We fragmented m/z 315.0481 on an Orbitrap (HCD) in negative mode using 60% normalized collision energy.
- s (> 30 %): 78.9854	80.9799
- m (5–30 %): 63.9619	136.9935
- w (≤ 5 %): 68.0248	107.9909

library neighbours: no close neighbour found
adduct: [M-H]-
formula: C12H16N2O4S2
smiles: CS(=O)(=O)c1cc(C(=O)NCC(=O)N2CCCC2)cs1
name: 5-methanesulfonyl-N-[2-oxo-2-(pyrrolidin-1-yl)ethyl]thiophene-3-carboxamide
